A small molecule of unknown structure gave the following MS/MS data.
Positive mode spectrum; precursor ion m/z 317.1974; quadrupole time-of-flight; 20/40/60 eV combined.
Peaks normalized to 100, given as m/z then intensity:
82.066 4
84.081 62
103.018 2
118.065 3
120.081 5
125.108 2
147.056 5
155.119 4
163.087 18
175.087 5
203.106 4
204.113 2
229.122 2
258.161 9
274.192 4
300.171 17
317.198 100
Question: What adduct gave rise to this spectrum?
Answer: [M+H]+
Question: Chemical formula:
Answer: C17H24N4O2
Question: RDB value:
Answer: 8
Question: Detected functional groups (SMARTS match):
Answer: amide; lactam; tertiary amine; aniline nitrogen; benzene ring; piperazine
Question: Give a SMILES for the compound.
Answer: CN1CCCC(N2CCN(c3ccc(C(N)=O)cc3)CC2)C1=O
